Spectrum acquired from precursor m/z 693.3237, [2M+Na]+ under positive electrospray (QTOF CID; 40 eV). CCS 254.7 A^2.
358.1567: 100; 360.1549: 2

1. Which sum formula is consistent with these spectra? C17H25N3O2S
2. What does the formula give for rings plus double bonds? 7
